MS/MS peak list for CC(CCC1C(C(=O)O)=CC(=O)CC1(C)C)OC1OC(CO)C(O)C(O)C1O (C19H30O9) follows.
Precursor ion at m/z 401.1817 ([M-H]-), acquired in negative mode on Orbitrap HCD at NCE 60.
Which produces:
59.0135 / 100, 71.0135 / 37,
85.0291 / 19, 101.0240 / 13,
55.0186 / 13, 57.0342 / 13,
83.0498 / 11, 83.0135 / 9,
73.0291 / 9, 123.0811 / 8,
177.1279 / 7, 89.0241 / 6
